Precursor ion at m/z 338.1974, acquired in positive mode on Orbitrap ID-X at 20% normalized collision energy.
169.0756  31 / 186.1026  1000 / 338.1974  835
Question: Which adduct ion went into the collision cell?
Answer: [M+H]+
Question: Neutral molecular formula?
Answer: C19H23N5O
Question: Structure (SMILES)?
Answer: CC(C)(C)c1ccc(OCC2CCN(c3cccnc3C#N)C2)nn1
